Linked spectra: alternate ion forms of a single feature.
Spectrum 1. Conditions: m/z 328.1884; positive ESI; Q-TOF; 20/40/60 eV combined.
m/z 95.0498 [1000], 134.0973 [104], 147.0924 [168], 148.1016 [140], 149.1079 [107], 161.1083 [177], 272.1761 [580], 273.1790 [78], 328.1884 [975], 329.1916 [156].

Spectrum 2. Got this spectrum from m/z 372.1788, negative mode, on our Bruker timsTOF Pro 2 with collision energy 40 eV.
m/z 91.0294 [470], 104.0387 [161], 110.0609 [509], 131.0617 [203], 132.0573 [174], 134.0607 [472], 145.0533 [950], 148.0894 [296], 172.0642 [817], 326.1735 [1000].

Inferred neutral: 327.1811 from 328.1884 as [M+H]+; 327.1806 from 372.1788 as [M+HCOO]-
Formula	C16H21N7O
Fragments	from the [M+H]+ precursor, 161.1083 C10H13N2+, 149.1079 C9H13N2+, 148.1016 C9H12N2+, 147.0924 C9H11N2+, 95.0498 C6H7O+
Smiles	CC1(CNC(=O)C2=CCCC2)CCN(c2ccc3nnnn3n2)C1
